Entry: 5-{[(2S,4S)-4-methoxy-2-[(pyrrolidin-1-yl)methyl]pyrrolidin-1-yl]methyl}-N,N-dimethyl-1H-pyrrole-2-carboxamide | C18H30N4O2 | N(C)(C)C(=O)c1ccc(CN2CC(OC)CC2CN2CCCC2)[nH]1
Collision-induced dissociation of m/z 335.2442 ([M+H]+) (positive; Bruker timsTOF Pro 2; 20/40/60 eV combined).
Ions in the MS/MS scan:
**abundant [>30%]** 114.092 [C6H12NO+], 151.087 [C8H11N2O+], 185.165 [C10H21N2O+]
**less abundant [5-30%]** 78.034 [C5H4N+], 82.066 [C5H8N+], 106.029 [C6H4NO+], 335.244 [C18H31N4O2+]
**low abundance [<5%]** 80.050 [C5H6N+], 108.045 [C6H6NO+], 123.092 [C7H11N2+], 128.107 [C7H14NO+], 197.165 [C11H21N2O+]
